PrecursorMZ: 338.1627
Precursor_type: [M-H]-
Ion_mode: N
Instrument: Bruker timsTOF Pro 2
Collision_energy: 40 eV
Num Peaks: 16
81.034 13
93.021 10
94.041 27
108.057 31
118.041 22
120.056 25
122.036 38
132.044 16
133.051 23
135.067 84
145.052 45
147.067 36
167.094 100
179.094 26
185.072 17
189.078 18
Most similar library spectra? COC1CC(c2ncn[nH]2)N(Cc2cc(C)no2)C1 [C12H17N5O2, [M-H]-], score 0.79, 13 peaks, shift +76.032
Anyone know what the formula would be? C18H21N5O2
Which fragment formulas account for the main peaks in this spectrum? 167.094 C7H11N4O-; 147.067 C7H7N4-; 145.052 C7H5N4-; 135.067 C6H7N4-; 122.036 C5H4N3O-
Structure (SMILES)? COC1CC(c2ncn[nH]2)N(Cc2cc(-c3ccc(C)cc3)no2)C1
